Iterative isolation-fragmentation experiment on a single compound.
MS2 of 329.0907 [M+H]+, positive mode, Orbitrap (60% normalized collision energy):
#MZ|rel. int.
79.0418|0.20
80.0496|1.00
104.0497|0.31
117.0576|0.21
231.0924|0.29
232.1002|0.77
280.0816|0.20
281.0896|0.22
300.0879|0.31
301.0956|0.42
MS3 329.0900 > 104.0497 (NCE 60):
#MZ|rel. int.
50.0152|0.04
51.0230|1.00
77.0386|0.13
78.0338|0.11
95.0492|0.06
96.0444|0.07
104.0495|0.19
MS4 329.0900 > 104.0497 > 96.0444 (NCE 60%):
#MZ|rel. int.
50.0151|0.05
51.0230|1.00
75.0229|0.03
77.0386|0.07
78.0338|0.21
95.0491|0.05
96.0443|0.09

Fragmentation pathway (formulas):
C18H12F3N2O+ -(C11H6F3NO)-> C7H6N+
Formula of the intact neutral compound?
C18H11F3N2O
Predicted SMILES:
O=C(C=Cc1ccc2ccc(C(F)(F)F)cc2n1)c1ccncc1
